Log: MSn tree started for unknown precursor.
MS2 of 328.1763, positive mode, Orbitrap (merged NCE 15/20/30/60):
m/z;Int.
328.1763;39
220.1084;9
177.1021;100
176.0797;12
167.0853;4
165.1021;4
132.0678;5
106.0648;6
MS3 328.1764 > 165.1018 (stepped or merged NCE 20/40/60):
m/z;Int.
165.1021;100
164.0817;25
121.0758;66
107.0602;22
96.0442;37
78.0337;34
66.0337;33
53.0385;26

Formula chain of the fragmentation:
C17H22N5O2+ -(C8H9N3O)-> C9H13N2O+
{"adduct": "[M+H]+", "formula": "C17H21N5O2", "smiles": "Cc1ncnc(C(=O)NCc2ccc(N3CCOCC3)nc2)c1C"}
